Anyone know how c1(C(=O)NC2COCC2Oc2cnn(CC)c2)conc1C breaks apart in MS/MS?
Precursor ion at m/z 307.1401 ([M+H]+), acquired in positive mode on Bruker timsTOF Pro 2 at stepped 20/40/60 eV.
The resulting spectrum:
S, over 30%: [82.0291 [C4H4NO+] / 110.0246 [C5H4NO2+] / 113.0719 [C5H9N2O+] / 181.0983 [C9H13N2O2+] / 307.1407 [C14H19N4O4+]]
M, 5 to 30%: [125.0720 [C6H9N2O+] / 163.0877 [C9H11N2O+] / 289.1303 [C14H17N4O3+]]
CCS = 171.6
